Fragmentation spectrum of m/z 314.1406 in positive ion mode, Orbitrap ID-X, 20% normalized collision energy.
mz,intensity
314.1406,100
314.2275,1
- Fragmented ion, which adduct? [M+H]+
- what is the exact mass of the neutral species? 313.1327
- Which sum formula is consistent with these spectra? C19H15N5
- Which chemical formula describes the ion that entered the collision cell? C19H16N5+
